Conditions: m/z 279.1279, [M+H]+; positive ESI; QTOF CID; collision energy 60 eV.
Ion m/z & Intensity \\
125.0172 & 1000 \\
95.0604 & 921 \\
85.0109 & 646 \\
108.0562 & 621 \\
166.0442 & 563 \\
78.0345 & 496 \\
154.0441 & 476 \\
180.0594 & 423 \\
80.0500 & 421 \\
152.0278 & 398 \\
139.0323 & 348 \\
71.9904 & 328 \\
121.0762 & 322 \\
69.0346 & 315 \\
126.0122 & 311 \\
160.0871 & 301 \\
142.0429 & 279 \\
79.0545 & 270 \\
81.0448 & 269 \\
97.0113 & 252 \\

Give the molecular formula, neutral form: C13H18N4OS. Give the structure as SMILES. C=CCNC(=O)CSc1nnc(C2CC2)n1C1CC1. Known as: 2-[(4,5-dicyclopropyl-4H-1,2,4-triazol-3-yl)sulfanyl]-N-(prop-2-en-1-yl)acetamide.
